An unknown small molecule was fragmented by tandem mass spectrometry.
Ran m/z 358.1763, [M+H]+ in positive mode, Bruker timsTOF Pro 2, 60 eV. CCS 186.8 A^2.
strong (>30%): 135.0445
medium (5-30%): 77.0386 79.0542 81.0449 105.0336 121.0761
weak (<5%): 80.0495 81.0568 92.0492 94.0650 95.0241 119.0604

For [M+H]+ the neutral molecule weighs 358.1763 - 1.0073 = 357.1690.
10 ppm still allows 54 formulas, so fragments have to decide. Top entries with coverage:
C19H23N3O4 +0.5 ppm, 100%
C12H23N9O2S -1.5 ppm, 100%
C16H24FN3O5 -2.7 ppm, 100%
C14H24ClN7O2 +2.9 ppm, 100%
C13H24N7O3P +3.4 ppm, 100%
Coverage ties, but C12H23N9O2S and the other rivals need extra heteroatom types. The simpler C19H23N3O4 is right (+0.5 ppm; RDBE 10).
Fragments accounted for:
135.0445 C8H7O2+, loss of C11H17N3O2; methylenedioxybenzyl or methoxybenzoyl
121.0761 C7H9N2+, loss of C12H15NO4
105.0336 C7H5O+, loss of C12H19N3O3
79.0542 C6H7+, loss of C13H17N3O4
77.0386 C6H5+, loss of C13H19N3O4; phenyl
The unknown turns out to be (2S,3S)-N-[(1,3-dioxaindan-5-yl)methyl]-2-[1-(propan-2-yl)-1H-pyrazol-5-yl]oxolane-3-carboxamide; its formula is C19H23N3O4 and its SMILES is c1cc2c(cc1CNC(=O)C1CCOC1c1ccnn1C(C)C)OCO2.
